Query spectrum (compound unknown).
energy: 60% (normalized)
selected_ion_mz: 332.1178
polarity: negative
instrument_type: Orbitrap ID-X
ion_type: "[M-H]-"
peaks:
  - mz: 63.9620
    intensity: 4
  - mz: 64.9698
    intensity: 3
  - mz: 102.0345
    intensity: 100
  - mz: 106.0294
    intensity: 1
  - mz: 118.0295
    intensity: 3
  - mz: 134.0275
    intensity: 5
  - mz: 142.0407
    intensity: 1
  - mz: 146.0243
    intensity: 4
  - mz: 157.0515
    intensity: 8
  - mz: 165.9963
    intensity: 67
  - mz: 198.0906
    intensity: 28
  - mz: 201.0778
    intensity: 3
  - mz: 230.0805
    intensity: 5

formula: C15H19N5O2S
smiles: C=CCNc1n[nH]c(-c2cccc(S(=O)(=O)N3CCCC3)c2)n1
